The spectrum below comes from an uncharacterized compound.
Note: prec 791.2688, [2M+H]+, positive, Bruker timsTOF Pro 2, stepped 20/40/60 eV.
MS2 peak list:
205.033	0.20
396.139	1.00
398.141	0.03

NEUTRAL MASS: 395.1304
PRECURSOR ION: C42H43N6O6S2+
FORMULA: C21H21N3O3S
RDBE: 13
SMILES: COc1ccc2sc(C(=O)NC3CCCN(c4cccnc4)C3=O)c(C)c2c1
NAME: 5-methoxy-3-methyl-N-[2-oxo-1-(pyridin-3-yl)piperidin-3-yl]-1-benzothiophene-2-carboxamide
